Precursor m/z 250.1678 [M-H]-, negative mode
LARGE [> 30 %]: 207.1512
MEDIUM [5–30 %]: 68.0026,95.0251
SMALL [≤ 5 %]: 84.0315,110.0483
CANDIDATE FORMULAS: C12H21N5O (+1.9 ppm), C9H22FN5O2 (-2.7 ppm), C11H26ClN3O (-5.4 ppm), C11H25NO5 (+7.2 ppm); 5 CHNOPSFCl formulas within 10 ppm
FORMULA: C12H21N5O
FRAGMENTS: 84.0315 CH2N5-
NAME: 2-(cyclohexylmethyl)-N-(1H-1,2,3,4-tetrazol-5-yl)butanamide
SMILES: CCC(CC1CCCCC1)C(=O)Nc1nnn[nH]1
INSTRUMENT: Bruker timsTOF Pro 2
COLLISION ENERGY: 40 eV
CCS: 162.1
